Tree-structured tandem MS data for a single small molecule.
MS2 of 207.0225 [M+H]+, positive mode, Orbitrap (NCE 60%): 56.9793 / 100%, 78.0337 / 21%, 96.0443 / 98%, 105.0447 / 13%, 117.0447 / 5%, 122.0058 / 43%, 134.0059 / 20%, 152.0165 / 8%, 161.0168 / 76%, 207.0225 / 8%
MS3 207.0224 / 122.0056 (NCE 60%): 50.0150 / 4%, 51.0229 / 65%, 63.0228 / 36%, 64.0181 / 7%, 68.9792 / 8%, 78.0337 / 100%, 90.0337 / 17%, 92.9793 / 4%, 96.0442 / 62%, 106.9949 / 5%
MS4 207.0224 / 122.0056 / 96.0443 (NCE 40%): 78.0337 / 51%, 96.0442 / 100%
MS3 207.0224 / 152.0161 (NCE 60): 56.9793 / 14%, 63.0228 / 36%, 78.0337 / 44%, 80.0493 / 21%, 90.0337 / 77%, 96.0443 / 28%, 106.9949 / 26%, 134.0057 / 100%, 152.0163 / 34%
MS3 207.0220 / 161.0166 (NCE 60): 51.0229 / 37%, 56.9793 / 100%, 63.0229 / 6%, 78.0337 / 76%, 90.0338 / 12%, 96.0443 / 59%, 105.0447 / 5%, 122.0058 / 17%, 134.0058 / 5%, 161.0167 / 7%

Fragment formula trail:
C9H7N2O2S+, minus C2HNO gives C7H6NOS+
C9H7N2O2S+, minus CH2O2 gives C8H5N2S+
{"formula": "C9H6N2O2S", "smiles": "O=C(O)c1csc(-c2ccccn2)n1"}
